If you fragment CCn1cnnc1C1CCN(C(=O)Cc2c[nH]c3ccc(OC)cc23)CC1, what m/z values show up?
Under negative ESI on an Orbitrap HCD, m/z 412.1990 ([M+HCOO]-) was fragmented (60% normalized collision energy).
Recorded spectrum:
**Dominant [above 30% of base peak]** 144.0457
**Intermediate [5-30%]** 44.9981 151.0991
**Minor [below 5%]** 351.1702
